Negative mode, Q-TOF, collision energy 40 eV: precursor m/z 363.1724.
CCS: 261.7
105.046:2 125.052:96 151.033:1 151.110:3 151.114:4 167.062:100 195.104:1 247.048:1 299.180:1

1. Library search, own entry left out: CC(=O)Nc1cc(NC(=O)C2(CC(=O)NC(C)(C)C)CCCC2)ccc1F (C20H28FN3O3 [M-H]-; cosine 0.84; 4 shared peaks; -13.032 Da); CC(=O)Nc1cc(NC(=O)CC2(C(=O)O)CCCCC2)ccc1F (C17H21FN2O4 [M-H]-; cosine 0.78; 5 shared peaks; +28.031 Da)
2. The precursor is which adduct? [M-H]-
3. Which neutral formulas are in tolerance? C17H27F3N2OS (+0.2 ppm), C19H25FN2O4 (-0.4 ppm), C16H25N6O2P (+5.5 ppm), C19H25F5O (-7.9 ppm); 58 CHNOPSFCl formulas within 10 ppm
4. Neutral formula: C19H25FN2O4
5. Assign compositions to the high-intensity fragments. 167.062 C8H8FN2O-; 125.052 C6H6FN2-
6. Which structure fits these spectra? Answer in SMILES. CC(=O)Nc1ccc(F)c(NC(=O)C(C)(CC(=O)O)C2CCCCC2)c1
